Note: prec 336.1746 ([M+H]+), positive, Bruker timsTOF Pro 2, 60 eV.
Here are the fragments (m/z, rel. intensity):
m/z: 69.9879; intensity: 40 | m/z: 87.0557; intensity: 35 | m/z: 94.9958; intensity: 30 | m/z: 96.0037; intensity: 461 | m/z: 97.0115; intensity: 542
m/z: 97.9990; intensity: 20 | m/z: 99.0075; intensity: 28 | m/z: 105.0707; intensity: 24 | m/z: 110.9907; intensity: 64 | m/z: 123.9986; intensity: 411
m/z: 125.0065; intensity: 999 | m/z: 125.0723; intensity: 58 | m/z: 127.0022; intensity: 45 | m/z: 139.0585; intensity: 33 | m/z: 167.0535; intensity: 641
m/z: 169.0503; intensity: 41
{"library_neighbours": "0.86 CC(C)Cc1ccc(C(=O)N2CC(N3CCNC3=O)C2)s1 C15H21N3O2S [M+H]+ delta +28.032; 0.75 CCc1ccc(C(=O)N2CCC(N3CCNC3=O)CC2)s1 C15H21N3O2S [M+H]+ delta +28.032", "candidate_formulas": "C17H25N3O2S (+1.7 ppm), C15H27FNO4P (+3.4 ppm), C16H30ClNO2S (-3.7 ppm), C13H25N3O7 (-5.7 ppm), C14H27Cl2N5 (+8.9 ppm); 36 CHNOPSFCl formulas within 10 ppm", "formula": "C17H25N3O2S", "smiles": "CC(C)Cc1ccc(C(=O)N2CCC(N3CCNC3=O)CC2)s1"}
